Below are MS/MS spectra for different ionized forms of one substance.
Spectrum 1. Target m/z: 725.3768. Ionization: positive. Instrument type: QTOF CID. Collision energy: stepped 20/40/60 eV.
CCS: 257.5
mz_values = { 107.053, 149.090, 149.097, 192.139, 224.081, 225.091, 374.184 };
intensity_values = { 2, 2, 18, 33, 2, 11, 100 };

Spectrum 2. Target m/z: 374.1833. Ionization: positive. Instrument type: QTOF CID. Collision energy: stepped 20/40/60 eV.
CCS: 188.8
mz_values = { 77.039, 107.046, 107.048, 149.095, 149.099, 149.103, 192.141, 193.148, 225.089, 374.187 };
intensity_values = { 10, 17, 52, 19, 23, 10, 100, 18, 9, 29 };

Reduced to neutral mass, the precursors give 351.1938 from 725.3768 as [2M+Na]+, 351.1941 from 374.1833 as [M+Na]+.
Formula: C21H25N3O2
Fragments: from the [M+Na]+ precursor, 193.148 C12H19NO+; 192.141 C12H18NO+; 149.099 C10H13O+; 107.048 C7H7O+; 77.039 C6H5+
Smiles: Cc1ccc(-c2noc(CN(C)Cc3cccc(OC(C)C)c3)n2)cc1
